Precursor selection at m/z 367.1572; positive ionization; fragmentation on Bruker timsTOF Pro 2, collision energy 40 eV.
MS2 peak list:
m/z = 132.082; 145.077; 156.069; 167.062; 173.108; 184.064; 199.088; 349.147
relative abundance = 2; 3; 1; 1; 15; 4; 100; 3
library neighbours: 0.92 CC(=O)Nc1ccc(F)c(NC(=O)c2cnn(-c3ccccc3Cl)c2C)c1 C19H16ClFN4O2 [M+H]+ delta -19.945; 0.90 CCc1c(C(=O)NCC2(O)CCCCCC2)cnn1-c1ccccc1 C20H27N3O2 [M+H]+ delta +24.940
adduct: [M+H]+
candidate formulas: C20H19FN4O2 (+2.0 ppm), C19H24ClFN2O2 (-3.0 ppm), C10H25F3N6OS2 (+4.3 ppm), C15H17F3N8 (-7.9 ppm); 89 CHNOPSFCl formulas within 10 ppm
formula: C20H19FN4O2
precursor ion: C20H20FN4O2+
neutral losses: H2O (water) to 349.147
smiles: CCc1c(C(=O)Nc2ccc(F)c(NC(C)=O)c2)cnn1-c1ccccc1
